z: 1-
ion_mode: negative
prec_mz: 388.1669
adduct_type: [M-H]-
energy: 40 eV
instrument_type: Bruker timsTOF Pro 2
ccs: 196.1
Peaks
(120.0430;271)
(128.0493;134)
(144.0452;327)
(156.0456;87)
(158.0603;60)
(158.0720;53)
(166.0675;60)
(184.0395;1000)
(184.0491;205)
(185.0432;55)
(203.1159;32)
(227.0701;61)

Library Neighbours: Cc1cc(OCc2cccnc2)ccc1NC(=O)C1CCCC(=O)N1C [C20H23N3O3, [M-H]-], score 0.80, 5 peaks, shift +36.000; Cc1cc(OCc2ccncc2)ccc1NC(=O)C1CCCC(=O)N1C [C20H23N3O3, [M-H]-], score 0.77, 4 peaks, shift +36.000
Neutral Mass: 389.1739
Formula: C23H23N3O3
Precursor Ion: C23H22N3O3-
Fragments: 184.0395 C11H6NO2-, 158.0603 C10H8NO-, 156.0456 C10H6NO-, 144.0452 C9H6NO-, 128.0493 C9H6N-
Rdbe: 14
Smiles: O=C(Cn1ccc(=O)c2ccccc21)N1CCCN(C(=O)c2ccccc2)CC1
